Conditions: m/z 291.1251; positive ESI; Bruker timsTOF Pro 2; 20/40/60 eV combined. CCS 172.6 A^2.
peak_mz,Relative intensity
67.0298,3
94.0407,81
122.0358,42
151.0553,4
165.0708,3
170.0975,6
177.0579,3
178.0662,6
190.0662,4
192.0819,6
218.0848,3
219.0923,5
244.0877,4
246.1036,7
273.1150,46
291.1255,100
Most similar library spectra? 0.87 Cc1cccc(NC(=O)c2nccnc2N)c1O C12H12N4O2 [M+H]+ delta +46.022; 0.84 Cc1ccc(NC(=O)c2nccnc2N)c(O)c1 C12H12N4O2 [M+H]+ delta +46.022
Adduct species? [M+H]+
Neutral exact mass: 290.1168
Formulas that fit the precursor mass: C15H19N2O2P (-2.0 ppm), C17H14N4O (+3.7 ppm), C15H24Cl2O (-9.0 ppm); 33 CHNOPSFCl formulas within 10 ppm
What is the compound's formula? C17H14N4O
What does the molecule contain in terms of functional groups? amide, benzene ring
Please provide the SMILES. Nc1nccnc1C(=O)Nc1ccccc1-c1ccccc1
